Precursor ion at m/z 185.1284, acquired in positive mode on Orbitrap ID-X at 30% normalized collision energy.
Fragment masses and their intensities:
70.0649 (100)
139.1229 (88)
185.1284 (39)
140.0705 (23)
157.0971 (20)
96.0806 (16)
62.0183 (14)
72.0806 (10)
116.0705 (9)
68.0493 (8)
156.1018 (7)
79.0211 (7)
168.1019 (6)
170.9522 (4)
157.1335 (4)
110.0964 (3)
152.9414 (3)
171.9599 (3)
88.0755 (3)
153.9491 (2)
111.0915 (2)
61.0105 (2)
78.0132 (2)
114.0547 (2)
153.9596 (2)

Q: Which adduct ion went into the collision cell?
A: [M+H]+
Q: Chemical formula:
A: C9H16N2O2
Q: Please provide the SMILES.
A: O=C(O)C1CCCN1C1CCNC1
